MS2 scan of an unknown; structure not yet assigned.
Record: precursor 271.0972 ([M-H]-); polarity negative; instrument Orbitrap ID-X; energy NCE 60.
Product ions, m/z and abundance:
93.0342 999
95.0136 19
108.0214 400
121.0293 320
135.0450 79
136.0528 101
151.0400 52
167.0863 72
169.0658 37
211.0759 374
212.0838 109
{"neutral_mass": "272.1049", "formula": "C16H16O4", "class": "Phenylpropanoids and polyketides > Stilbenes", "groups": "carboxylic acid, phenol, methoxy, benzene ring", "smiles": "O(C)c1cc(O)c(C(=O)O)c(CCc2ccccc2)c1"}
